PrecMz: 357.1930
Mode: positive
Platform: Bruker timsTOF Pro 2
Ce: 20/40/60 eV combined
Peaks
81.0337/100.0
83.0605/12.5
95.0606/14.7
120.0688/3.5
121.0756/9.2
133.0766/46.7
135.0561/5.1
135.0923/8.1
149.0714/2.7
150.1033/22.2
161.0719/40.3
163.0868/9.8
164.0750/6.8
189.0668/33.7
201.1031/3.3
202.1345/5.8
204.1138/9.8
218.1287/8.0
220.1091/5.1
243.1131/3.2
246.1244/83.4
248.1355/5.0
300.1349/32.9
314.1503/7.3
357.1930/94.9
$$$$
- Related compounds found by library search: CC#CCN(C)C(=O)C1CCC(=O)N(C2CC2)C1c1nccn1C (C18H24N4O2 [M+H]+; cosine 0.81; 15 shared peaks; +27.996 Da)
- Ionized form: [M+H]+
- Which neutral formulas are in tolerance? C19H24N4O3 (+2.5 ppm), C13H26F2N4O5 (-3.9 ppm), C11H28N6O5S (+4.3 ppm), C18H28O7 (+6.2 ppm), C14H30F2N4S2 (-6.4 ppm); 48 CHNOPSFCl formulas within 10 ppm
- Chemical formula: C19H24N4O3
- Precursor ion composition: C19H25N4O3+
- Interpreted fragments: 246.1244 C13H16N3O2+, 189.0668 C10H9N2O2+, 161.0719 C9H9N2O+, 133.0766 C8H9N2+, 81.0337 C5H5O+
- Elucidated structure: CN(Cc1ccco1)C(=O)C1CCC(=O)N(C2CC2)C1c1nccn1C
